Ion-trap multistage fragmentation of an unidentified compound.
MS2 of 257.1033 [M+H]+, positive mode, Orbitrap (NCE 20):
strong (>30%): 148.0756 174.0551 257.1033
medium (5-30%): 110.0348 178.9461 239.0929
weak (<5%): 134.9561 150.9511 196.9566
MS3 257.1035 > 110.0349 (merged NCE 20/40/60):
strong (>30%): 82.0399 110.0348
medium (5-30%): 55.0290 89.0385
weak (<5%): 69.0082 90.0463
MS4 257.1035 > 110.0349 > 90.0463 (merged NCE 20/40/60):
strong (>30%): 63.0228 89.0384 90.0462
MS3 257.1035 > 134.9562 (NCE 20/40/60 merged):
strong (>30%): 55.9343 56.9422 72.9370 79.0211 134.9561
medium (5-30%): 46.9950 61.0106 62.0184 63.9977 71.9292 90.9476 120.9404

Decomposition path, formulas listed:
C13H13N4O2+ -(C9H9NO)-> C4H4N3O+
FORMULA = C13H12N4O2
SMILES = O=C1CCc2cc(C(=O)Nc3ccn[nH]3)ccc2N1
